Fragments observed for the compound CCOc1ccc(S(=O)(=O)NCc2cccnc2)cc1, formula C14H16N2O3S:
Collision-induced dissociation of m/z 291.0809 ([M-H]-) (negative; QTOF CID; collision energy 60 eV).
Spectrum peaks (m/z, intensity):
<pre>
- 197.072 (61)
- 121.065 (4)
- 120.045 (16)
- 118.029 (16)
- 108.022 (60)
- 93.035 (71)
- 92.027 (100)
- 78.037 (13)
- 78.034 (14)
- 64.970 (95)
- 63.962 (23)
</pre>
